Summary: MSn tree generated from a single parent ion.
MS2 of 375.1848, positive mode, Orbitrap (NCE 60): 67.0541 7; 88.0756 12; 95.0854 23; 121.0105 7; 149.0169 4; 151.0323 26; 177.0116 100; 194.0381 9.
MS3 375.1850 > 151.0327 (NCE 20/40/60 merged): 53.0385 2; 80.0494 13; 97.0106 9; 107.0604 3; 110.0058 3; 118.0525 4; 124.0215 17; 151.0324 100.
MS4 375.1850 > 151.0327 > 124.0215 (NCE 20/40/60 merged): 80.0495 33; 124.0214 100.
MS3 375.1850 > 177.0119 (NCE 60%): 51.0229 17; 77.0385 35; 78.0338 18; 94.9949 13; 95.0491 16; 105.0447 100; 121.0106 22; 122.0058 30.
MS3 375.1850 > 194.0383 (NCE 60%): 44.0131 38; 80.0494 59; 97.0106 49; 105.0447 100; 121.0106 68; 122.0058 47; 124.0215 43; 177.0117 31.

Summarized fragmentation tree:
C19H27N4O2S+ -(C12H20N2O2)-> C7H7N2S+ -(CHN)-> C6H6NS+
C19H27N4O2S+ -(C11H22N2O)-> C8H5N2OS+
C19H27N4O2S+ -(C11H19NO)-> C8H8N3OS+
Which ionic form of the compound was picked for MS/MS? [M+H]+
State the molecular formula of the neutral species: C19H26N4O2S
Candidate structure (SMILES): CC(NC(=O)c1ccc(-c2ccn[nH]2)s1)C1(N2CCOCC2)CCCC1
